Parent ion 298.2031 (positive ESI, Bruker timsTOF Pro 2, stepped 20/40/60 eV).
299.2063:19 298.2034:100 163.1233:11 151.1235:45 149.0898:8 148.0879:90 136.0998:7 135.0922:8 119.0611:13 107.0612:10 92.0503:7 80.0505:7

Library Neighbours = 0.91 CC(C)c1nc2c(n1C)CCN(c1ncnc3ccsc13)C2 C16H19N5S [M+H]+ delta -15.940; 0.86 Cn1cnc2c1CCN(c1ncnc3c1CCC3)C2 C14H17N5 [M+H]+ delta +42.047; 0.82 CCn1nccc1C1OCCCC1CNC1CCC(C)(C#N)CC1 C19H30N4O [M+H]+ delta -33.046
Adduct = [M+H]+
Candidate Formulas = C17H23N5 (+1.6 ppm), C16H28ClN3 (-4.5 ppm), C11H28ClN5O2 (+9.0 ppm), C10H28N5O3P (+9.6 ppm); 13 CHNOPSFCl formulas within 10 ppm
Formula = C17H23N5
Fragments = 163.1233 C10H15N2+, 151.1235 C9H15N2+, 148.0879 C8H10N3+, 136.0998 C8H12N2+, 135.0922 C8H11N2+, 119.0611 C7H7N2+, 107.0612 C6H7N2+, 92.0503 C6H6N+
Smiles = CC(C)c1nc2c(n1C)CCN(c1ncnc3c1CCC3)C2
Name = 5-{5H,6H,7H-cyclopenta[d]pyrimidin-4-yl}-1-methyl-2-(propan-2-yl)-1H,4H,5H,6H,7H-imidazo[4,5-c]pyridine
